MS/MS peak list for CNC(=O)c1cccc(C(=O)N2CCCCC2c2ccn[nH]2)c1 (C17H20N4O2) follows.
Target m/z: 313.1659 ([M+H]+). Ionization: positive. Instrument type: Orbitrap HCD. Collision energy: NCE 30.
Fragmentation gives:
Big peaks (30-100%)	135.0916,162.0550
Mid-size peaks (5-30%)	133.0285,133.0760,148.0393,282.1240,313.1660
Small peaks (0-5%)	107.0604,123.0918,179.0818,265.0974,295.1551
